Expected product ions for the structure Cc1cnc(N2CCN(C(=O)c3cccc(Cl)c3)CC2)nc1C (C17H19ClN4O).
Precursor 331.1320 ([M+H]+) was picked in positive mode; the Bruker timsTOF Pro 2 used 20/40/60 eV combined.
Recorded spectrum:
abundant (above 30% of base peak): 111.0005	138.9954	331.1327
less abundant (5-30%): 75.0234	150.1033	182.0373	191.1299
low abundance (below 5%): 74.0155	124.0876	136.0877
